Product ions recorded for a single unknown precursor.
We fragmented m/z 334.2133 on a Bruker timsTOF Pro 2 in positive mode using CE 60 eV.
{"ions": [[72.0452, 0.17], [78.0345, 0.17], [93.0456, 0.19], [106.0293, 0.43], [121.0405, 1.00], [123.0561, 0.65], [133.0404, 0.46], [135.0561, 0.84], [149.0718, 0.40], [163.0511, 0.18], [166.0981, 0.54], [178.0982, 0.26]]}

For [M+H]+ the neutral molecule weighs 334.2133 - 1.0073 = 333.2060.
Even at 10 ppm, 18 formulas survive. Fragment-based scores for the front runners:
C11H27N9OS +0.3 ppm, 32%
C18H27N3O3 +2.3 ppm, 100%
C12H28N7O2P +5.4 ppm, 32%
C11H24FN9O2 +7.0 ppm, 32%
C13H25F2N7O -8.5 ppm, 32%
Given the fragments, C18H27N3O3 is the most plausible formula (+2.3 ppm; RDBE 7).
Subformula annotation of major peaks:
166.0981 C8H12N3O+, loss of C10H16O2
135.0561 C7H7N2O+, loss of C11H21NO2
133.0404 C7H5N2O+, loss of C11H23NO2
123.0561 C6H7N2O+, loss of C12H21NO2
121.0405 C6H5N2O+, loss of C12H23NO2
Suggested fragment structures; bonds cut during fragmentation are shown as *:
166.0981 *Nc1ccc(C(=O)N(C)C)cn1
These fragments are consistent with 6-{2-[(2-ethylcyclohexyl)oxy]acetamido}-N,N-dimethylpyridine-3-carboxamide, C18H27N3O3 (CCC1CCCCC1OCC(=O)Nc1ccc(C(=O)N(C)C)cn1).
Other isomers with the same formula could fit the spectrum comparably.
